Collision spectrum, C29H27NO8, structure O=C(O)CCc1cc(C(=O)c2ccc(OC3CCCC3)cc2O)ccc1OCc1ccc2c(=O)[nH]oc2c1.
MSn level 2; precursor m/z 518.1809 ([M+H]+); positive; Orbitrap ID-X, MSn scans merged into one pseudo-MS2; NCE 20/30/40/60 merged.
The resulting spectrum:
# large
51.0230 [C4H3+] / 77.0385 [C6H5+] / 91.0542 [C7H7+] / 137.0233 [C7H5O3+] / 147.0441 [C9H7O2+] / 148.0393 [C8H6NO2+] / 175.0391 [C10H7O3+] / 193.0497 [C10H9O4+]
# medium
53.0386 [C4H5+] / 65.0386 [C5H5+] / 68.9971 / 81.0334 [C5H5O+] / 95.0490 [C6H7O+] / 133.0284 [C8H5O2+] / 137.0597 [C8H9O2+] / 205.0862 [C12H13O3+]
# small
92.0493 [C6H6N+] / 119.0491 [C8H7O+] / 518.1801 [C29H28NO8+]
